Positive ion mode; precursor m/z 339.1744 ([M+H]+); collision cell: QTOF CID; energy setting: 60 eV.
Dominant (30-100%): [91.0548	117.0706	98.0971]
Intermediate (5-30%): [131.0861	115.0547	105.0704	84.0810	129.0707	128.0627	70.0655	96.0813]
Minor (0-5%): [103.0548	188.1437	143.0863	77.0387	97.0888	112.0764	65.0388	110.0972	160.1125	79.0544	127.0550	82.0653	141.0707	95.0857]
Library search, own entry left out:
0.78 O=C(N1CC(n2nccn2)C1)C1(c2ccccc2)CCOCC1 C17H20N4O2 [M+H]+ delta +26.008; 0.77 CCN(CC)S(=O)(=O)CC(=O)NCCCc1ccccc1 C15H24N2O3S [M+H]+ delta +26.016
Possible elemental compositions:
C17H26N2O3S (+2.1 ppm), C14H24F6O2 (-2.7 ppm), C16H28ClFO4 (+3.3 ppm), C17H23FN2O4 (+8.7 ppm); 44 CHNOPSFCl formulas within 10 ppm
Candidate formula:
C17H26N2O3S
Going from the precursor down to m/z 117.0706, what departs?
C8H18N2O3S
SMILES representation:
CN(C)S(=O)(=O)CC(=O)N1CCCCC1CCc1ccccc1
What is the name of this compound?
N,N-dimethyl-2-oxo-2-[2-(2-phenylethyl)piperidin-1-yl]ethane-1-sulfonamide
